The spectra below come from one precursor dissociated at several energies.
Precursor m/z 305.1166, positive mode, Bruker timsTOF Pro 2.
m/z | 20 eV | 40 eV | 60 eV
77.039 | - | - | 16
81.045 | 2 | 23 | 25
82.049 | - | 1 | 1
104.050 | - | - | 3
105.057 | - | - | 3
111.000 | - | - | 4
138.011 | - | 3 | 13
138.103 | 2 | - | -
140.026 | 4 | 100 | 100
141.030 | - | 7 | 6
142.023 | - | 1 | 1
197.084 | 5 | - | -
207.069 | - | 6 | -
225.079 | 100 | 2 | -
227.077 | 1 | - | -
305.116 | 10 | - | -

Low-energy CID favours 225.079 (C11H14ClN2O+), whereas high-energy CID favours 140.026 (C7H7ClN+).
{"adduct": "[M+H]+", "fragments": "225.079 C11H14ClN2O+, 140.026 C7H7ClN+, 138.011 C7H5ClN+, 81.045 C4H5N2+, 77.039 C6H5+", "formula": "C15H17ClN4O", "smiles": "CN(Cc1c[nH]cn1)C1CCN(c2ccccc2Cl)C1=O"}
